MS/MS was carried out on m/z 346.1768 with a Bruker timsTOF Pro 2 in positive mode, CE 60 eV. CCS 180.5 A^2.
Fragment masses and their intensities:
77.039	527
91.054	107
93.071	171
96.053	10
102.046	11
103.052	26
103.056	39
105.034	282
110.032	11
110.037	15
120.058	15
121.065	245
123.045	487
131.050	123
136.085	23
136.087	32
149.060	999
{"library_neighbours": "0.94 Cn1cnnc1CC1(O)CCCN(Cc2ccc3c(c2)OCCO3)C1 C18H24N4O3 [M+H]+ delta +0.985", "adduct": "[M+H]+", "formula": "C18H23N3O4", "groups": "secondary amine; benzene ring", "smiles": "Cc1noc(C(NCc2ccc3c(c2)OCCO3)C2CCOCC2)n1"}
